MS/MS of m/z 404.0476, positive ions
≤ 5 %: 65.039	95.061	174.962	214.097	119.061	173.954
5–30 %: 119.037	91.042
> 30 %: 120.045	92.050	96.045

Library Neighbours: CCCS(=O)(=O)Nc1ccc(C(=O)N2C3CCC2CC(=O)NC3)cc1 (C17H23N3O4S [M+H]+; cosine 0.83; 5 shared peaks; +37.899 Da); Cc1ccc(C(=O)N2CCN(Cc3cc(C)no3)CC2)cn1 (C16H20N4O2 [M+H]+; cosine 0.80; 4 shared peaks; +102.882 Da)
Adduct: [M+H]+
Candidate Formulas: C18H14ClN3O4S (+2.4 ppm), C10H18ClF4N3O3S2 (-2.7 ppm), C21H16Cl2FNS (+9.6 ppm); 223 CHNOPSFCl formulas within 10 ppm
Formula: C18H14ClN3O4S
Fragments: 120.045 C7H6NO+, 92.050 C6H6N+, 91.042 C6H5N+, 65.039 C5H5+
Smiles: c1ccc(S(=O)(=O)Nc2cccc(C(=O)Nc3ccncc3)c2)c(O)c1Cl
Instrument: Bruker timsTOF Pro 2
Collision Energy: 60 eV
Ccs: 186.5
